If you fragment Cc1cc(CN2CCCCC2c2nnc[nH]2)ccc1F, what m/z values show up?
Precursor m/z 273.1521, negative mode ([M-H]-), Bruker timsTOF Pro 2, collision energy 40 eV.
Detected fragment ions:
Intense (over 30%) | 94.0417 [C4H4N3-]
Moderate (5 to 30%) | 81.0342 [C3H3N3-] 107.0514 [C5H5N3-] 134.0738 [C7H8N3-] 273.1548 [C15H18FN4-]
Faint (up to 5%) | 93.0197 [C3HN4-]
